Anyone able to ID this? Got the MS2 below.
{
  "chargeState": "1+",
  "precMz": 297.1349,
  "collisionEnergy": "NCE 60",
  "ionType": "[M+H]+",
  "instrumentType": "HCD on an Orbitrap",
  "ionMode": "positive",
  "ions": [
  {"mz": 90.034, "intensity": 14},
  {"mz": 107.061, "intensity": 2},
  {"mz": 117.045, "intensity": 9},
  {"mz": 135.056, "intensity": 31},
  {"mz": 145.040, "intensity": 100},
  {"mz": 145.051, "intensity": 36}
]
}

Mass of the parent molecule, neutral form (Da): 296.1273. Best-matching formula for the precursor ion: C16H17N4O2+. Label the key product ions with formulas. 145.040 C8H5N2O+, 135.056 C7H7N2O+, 117.045 C7H5N2+, 90.034 C6H4N+. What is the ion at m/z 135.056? C7H7N2O+. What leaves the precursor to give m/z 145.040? C8H12N2O. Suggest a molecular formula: C16H16N4O2. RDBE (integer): 11. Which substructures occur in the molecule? amide; benzene ring; pyrrolidine; pyrazole. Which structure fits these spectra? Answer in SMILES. c1(C)cc(C2CCCN2C(=O)c2ccc3[nH]ncc3c2)no1.
